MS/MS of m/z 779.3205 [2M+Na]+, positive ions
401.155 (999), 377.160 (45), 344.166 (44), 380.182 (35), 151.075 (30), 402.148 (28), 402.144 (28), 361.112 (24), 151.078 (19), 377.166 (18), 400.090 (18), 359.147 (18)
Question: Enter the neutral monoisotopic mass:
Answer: 378.1667
Question: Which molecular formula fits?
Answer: C19H21F3N4O
Question: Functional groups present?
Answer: amide; secondary amine; benzene ring; pyrrolidine; pyrazole; trifluoromethyl
Question: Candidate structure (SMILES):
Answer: CC1(c2ccc(C(F)(F)F)cc2)CCCN1C(=O)c1[nH]nc2c1CNCC2
Question: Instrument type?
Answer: Bruker timsTOF Pro 2
Question: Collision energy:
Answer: 20/40/60 eV combined
